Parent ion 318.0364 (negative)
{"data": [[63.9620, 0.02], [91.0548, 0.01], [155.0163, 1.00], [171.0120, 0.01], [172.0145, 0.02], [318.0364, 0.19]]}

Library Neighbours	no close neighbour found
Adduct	[M-H]-
Formula	C14H13N3O2S2
Smiles	Cc1ccc(S(=O)(=O)Nc2c(C)ccc3nsnc23)cc1
Name	4-methyl-N-(5-methyl-2,1,3-benzothiadiazol-4-yl)benzenesulfonamide
Instrument	Orbitrap ID-X
Collision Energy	NCE 30
